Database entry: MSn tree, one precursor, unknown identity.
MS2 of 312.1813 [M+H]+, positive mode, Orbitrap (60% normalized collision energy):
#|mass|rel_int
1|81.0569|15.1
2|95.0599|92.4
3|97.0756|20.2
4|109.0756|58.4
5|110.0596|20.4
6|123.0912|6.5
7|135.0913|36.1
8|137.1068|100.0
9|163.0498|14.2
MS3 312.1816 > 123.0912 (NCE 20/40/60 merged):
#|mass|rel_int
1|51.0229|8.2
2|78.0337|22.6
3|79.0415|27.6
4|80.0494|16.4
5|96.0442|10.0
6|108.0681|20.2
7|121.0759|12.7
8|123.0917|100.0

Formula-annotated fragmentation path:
C17H22N5O+ -(C10H11N3O)-> C7H11N2+
Identify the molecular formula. C17H21N5O. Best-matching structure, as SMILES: C(C)Cn1nc(C)cc1CN(C)C(=O)c1cn2ccccc2n1.
